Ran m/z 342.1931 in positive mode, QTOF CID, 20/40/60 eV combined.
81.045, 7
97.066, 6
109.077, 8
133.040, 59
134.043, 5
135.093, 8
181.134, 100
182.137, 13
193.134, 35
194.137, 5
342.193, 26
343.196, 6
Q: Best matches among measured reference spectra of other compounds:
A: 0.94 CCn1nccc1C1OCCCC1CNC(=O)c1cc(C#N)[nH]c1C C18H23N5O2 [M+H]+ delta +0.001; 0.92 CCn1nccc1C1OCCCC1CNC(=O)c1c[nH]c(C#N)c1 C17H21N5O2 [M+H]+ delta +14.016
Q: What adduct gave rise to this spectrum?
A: [M+H]+
Q: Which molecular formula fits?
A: C18H23N5O2
Q: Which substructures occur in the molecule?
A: amide; nitrile; pyrazole
Q: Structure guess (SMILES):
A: n1(C)c(C#N)ccc1C(=O)NCC1CCCOC1c1ccnn1CC
